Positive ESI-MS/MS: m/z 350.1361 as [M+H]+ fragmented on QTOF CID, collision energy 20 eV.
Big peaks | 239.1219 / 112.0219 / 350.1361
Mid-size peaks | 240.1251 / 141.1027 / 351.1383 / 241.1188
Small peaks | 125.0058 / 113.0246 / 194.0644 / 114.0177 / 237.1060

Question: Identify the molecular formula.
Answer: C17H23N3OS2
Question: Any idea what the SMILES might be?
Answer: Cc1ccsc1C(=O)N1CCC(CN(C)Cc2scnc2C)C1
